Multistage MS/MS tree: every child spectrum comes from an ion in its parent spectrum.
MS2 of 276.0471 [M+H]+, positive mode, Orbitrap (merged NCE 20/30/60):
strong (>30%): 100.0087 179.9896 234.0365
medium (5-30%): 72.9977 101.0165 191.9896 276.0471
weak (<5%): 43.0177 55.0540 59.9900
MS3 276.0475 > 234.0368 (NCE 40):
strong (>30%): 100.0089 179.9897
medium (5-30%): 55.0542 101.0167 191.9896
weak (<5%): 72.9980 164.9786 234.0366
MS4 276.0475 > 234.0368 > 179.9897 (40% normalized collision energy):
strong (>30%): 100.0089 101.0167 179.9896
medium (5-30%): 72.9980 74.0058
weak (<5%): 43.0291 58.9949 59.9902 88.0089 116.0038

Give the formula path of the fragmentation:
C9H14N3O3S2+ -(C2H2O)-> C7H12N3O2S2+ -(C4H6)-> C3H6N3O2S2+
Q: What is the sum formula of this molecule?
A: C9H13N3O3S2
Q: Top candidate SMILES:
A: CC(=O)Nc1ncc(S(=O)(=O)NCC2CC2)s1
